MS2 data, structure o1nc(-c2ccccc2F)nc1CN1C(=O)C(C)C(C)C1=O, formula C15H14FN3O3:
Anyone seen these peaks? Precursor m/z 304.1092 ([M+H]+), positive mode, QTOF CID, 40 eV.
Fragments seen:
INTENSE (> 30 %): 69.070 / 83.050 / 112.076 / 140.071 | MODERATE (5–30 %): 69.034 / 84.082 / 137.051 | FAINT (≤ 5 %): 94.066 / 122.042
